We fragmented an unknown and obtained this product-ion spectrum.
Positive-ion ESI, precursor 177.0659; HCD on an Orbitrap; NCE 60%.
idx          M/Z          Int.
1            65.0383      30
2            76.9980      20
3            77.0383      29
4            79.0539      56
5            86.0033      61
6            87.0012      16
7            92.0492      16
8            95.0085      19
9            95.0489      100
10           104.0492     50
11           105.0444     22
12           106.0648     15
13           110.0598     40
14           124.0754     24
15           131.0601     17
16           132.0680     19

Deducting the [M+H]+ adduct from the precursor gives 177.0659 - 1.0073 = 176.0586 Da.
Restricting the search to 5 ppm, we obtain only C9H8N2O2 (deviation +0.3 ppm, RDBE 7).
Which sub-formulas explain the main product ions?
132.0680 C8H8N2+, loss of CHO2
131.0601 C8H7N2+, loss of formic acid (or H2O + CO) (CH2O2)
Parts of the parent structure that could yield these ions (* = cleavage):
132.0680 *c1cnn2ccc(C)cc12
131.0601 *c1cnn2ccc(C)cc12
Which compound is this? 5-methylpyrazolo[1,5-a]pyridine-3-carboxylic acid, C9H8N2O2, SMILES Cc1ccn2ncc(C(=O)O)c2c1.
